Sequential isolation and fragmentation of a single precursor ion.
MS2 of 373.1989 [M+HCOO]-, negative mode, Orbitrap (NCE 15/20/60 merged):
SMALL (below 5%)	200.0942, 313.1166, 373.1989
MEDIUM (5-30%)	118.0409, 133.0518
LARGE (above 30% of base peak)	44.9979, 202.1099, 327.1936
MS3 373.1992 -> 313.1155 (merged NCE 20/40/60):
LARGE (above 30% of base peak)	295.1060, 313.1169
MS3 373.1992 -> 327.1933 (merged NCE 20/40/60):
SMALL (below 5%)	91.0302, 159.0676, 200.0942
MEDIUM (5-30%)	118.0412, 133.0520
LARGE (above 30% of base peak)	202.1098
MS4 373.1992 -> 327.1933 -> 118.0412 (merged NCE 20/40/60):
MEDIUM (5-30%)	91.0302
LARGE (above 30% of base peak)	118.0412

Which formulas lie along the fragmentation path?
C18H25N6O3- -(CH2O2)-> C17H23N6O- -(C11H19N3O)-> C6H4N3-
- Based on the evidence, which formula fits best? C17H24N6O
- SMILES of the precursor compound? CC1CCCC1NC(=O)N1CCC(Nc2ccc3nccn3n2)C1
